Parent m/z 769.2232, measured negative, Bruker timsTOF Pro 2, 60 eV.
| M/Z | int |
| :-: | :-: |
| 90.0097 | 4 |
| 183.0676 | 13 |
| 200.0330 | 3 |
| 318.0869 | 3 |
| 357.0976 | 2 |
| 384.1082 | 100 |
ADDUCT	[2M-H]-
NEUTRAL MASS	385.1150
FORMULA	C19H14F3N5O
SMILES	Cc1cc(NC(=O)c2ccc(-n3ncc(C#N)c3N)cc2)cc(C(F)(F)F)c1
